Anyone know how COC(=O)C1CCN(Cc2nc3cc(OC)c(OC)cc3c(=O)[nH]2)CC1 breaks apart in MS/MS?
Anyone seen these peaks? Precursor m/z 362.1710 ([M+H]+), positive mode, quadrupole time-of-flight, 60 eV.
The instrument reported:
71.050 36 C4H7O+
81.034 310 C5H5O+
85.065 37 C5H9O+
94.065 38 C6H8N+
95.049 33 C6H7O+
96.081 202 C6H10N+
113.060 999 C6H9O2+
124.077 58 C7H10NO+
127.075 38 C7H11O2+
148.040 43
156.103 726 C8H14NO2+
189.067 120 C10H9N2O2+
190.051 107 C10H8NO3+
191.047 49 C9H7N2O3+
192.064 219
219.077 41 C11H11N2O3+
CCS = 189.1
